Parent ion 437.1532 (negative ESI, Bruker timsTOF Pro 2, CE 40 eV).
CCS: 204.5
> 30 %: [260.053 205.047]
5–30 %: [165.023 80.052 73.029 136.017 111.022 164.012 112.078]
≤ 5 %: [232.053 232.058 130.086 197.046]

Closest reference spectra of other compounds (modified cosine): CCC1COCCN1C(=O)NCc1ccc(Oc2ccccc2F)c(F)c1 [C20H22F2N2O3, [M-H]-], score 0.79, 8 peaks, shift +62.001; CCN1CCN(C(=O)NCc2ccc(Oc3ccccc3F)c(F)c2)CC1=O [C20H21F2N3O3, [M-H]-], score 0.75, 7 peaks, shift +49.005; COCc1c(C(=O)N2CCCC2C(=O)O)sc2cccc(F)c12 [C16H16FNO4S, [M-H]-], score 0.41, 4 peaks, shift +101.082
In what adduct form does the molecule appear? [M+HCOO]-
What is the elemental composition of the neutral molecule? C20H22F2N2O4
The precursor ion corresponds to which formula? C21H23F2N2O6-
MS2 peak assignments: 260.053 C14H8F2NO2-; 205.047 C12H7F2O-; 73.029 C3H5O2-
Functional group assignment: methoxy; urea; benzene ring; morpholine; aryl fluoride
In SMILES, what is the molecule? COCC1CN(C(=O)NCc2ccc(Oc3ccccc3F)c(F)c2)CCO1
